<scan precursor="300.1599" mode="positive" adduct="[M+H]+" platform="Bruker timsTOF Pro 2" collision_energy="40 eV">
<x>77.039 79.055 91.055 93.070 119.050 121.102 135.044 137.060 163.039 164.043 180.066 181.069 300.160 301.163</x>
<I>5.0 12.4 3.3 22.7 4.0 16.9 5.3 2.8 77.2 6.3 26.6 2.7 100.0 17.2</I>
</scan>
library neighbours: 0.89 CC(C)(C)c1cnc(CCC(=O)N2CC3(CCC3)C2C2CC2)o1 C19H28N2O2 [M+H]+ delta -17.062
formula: C18H21NO3
smiles: Cc1ccc(C(=O)N2C3CC4CC(C3)CC2C4)cc1C(=O)O
name: 5-{2-azatricyclo[3.3.1.1,3,7]decane-2-carbonyl}-2-methylbenzoic acid
